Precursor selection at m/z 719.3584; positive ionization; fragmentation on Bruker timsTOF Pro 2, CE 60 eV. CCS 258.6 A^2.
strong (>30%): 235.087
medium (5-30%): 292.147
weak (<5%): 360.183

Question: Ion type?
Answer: [2M+H]+
Question: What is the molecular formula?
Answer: C21H21N5O
Question: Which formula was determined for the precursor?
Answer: C42H43N10O2+
Question: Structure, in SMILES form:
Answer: Cc1nc2cc(C(=O)NCCCn3cccn3)ccc2n1-c1ccccc1
